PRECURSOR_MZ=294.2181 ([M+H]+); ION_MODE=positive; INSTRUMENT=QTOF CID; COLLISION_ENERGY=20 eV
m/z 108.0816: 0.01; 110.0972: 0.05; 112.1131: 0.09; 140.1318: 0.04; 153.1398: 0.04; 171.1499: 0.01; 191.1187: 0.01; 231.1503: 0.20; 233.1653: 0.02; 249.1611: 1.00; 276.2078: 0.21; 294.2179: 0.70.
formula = C16H27N3O2
precursor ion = C16H28N3O2+
fragments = 276.2078 C16H26N3O+, 249.1611 C14H21N2O2+, 231.1503 C14H19N2O+, 112.1131 C7H14N+, 110.0972 C7H12N+
groups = alcohol, tertiary amine, piperidine
smiles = CN(C)CC1(O)CCN(Cc2noc3c2CCCC3)CC1
name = 4-[(dimethylamino)methyl]-1-[(4,5,6,7-tetrahydro-1,2-benzoxazol-3-yl)methyl]piperidin-4-ol
